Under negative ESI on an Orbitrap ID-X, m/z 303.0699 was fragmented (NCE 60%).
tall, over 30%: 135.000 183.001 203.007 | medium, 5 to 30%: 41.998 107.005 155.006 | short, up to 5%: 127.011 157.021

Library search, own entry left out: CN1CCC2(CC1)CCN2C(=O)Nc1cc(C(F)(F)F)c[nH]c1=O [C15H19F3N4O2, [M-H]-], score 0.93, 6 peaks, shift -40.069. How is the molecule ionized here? [M-H]-. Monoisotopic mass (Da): 304.0783. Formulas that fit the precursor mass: C15H14FN2O2P (-1.7 ppm), C8H16Cl2F2N6 (-3.2 ppm), C11H23Cl2O3P (+3.3 ppm), C11H11F3N4O3 (-3.8 ppm); 30 CHNOPSFCl formulas within 5 ppm. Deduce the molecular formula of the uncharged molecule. C11H11F3N4O3. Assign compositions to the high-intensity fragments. 203.007 C7H2F3N2O2-, 183.001 C7HF2N2O2-, 155.006 C6HF2N2O-. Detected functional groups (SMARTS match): lactam, urea, pyridine, piperazine, trifluoromethyl. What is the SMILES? O=C1CN(C(=O)Nc2cc(C(F)(F)F)c[nH]c2=O)CCN1.
